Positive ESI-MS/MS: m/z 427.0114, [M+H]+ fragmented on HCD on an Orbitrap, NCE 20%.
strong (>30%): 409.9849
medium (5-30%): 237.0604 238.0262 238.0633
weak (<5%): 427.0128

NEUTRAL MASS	426.0038
FORMULA	C20H15BrN2O2S
SMILES	NCCN1C(=O)c2cccc3c(Sc4ccc(Br)cc4)ccc(c23)C1=O
NAME	MCL-1/BCL-2-IN-2
